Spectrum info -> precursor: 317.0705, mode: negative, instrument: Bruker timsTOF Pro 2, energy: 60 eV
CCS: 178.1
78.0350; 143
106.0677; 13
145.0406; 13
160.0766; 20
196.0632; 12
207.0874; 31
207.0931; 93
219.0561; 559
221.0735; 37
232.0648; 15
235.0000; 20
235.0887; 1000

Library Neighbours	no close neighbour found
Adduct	[M-H]-
Formula	C16H15ClN2O3
Precursor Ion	C16H14ClN2O3-
Smiles	CC(C)(C(=O)O)c1ccc(NC(=O)c2ccncc2Cl)cc1
